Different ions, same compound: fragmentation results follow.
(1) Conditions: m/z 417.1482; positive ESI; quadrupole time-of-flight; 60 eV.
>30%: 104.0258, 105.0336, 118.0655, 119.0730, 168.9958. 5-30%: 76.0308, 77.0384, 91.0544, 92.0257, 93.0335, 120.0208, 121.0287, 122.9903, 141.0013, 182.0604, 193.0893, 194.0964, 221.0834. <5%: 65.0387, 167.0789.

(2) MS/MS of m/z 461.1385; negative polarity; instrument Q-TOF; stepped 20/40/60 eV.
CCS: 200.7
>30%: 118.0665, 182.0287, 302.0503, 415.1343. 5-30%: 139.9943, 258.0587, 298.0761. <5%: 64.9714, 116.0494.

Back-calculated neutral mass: 416.1409 from 417.1482 as [M+H]+; 416.1403 from 461.1385 as [M+HCOO]-.
Formula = C21H24N2O5S
Fragments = from the [M+HCOO]- precursor, 415.1343 C21H23N2O5S-, 302.0503 C15H12NO4S-, 258.0587 C14H12NO2S-, 182.0287 C8H8NO2S-, 118.0665 C8H8N-
Smiles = c1(S(=O)(=O)N2CCc3ccccc32)cccc(C(=O)OCC(=O)NC(C)(C)C)c1
Name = (tert-butylcarbamoyl)methyl 3-(2,3-dihydro-1H-indole-1-sulfonyl)benzoate
